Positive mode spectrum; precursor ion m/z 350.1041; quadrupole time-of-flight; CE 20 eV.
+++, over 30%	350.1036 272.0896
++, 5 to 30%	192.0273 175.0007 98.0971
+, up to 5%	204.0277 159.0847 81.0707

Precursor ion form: [M+H]+
Exact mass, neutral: 349.0959
Give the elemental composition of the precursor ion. C15H19F3NO3S+
Main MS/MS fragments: 272.0896 C13H13F3NO2+, 98.0971 C6H12N+, 81.0707 C6H9+
Suggest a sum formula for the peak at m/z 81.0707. C6H9+
Name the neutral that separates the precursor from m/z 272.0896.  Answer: C2H6OS
Molecular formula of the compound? C15H18F3NO3S
Double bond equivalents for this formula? 6
What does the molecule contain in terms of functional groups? amide; phenol; benzene ring; aryl fluoride
SMILES: CCS(=O)C1CCCCC1NC(=O)c1cc(F)c(F)c(O)c1F
